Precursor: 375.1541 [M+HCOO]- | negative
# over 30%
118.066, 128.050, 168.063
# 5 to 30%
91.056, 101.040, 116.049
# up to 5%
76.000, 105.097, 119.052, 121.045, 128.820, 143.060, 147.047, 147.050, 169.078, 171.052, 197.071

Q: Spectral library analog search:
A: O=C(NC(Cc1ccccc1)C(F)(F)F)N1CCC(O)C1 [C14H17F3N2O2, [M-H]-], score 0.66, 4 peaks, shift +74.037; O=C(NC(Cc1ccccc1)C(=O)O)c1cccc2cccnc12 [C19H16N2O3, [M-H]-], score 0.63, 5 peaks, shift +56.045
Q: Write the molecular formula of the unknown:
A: C16H21F3N2O2
Q: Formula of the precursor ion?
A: C17H22F3N2O4-
Q: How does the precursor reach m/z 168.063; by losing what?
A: C8H14FNO4
Q: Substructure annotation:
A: alcohol; urea; benzene ring; trifluoromethyl
Q: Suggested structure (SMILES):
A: CC1(C)C(O)CC1NC(=O)NC(Cc1ccccc1)C(F)(F)F
Q: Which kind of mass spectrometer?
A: Bruker timsTOF Pro 2
Q: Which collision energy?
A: 60 eV
Q: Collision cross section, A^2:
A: 180.7
